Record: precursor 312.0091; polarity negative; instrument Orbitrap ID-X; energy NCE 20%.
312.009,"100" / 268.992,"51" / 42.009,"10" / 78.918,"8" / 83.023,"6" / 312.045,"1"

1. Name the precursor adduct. [M-H]-
2. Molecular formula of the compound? C10H12BrN5O2
3. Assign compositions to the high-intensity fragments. 83.023 CHN5-; 78.918 Br-
4. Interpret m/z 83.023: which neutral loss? C9H10BrO2
5. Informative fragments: 78.918 = bromide
6. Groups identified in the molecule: methoxy, benzene ring, aryl bromide
7. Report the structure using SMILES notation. COc1cc(CNc2nn[nH]n2)cc(Br)c1OC
